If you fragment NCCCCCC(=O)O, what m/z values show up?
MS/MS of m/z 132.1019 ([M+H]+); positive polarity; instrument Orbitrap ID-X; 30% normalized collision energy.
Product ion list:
(41.0384, 11.4)|(55.0540, 5.8)|(69.0695, 100.0)|(73.0644, 14.9)|(79.0538, 37.1)|(96.0804, 14.6)|(97.0644, 9.5)|(114.0909, 21.4)
